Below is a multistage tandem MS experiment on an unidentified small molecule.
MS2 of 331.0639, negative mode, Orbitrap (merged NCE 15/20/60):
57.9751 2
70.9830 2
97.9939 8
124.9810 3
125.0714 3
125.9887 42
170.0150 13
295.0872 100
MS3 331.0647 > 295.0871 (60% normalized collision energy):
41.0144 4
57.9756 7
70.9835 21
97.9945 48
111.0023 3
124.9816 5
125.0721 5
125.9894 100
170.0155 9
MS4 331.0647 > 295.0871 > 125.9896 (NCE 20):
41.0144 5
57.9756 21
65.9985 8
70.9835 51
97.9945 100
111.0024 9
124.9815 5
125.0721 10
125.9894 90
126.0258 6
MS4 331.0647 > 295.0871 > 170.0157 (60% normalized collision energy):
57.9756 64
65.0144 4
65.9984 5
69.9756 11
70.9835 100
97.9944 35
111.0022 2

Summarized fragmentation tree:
C12H16ClN4O3S- -(ClH)-> C12H15N4O3S-
Precursor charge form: [M+Cl]-. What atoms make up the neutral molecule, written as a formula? C12H16N4O3S. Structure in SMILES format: CCOC(=O)c1ncn2nc(NCC3CCCO3)sc12.
